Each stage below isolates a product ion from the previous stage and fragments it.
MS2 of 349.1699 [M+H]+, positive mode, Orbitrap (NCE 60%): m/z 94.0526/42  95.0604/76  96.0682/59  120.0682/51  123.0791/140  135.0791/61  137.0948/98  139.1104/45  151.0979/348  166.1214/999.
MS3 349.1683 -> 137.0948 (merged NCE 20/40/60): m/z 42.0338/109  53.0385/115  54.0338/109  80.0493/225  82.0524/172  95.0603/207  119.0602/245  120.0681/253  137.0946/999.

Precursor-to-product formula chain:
C17H25N4O2S+ -(C10H14NO2S)-> C7H11N3+
Which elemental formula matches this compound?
C17H24N4O2S
Compound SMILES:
Cc1cc(C)c(S(=O)(=O)Nc2c(C)nc(N(C)C)nc2C)cc1C
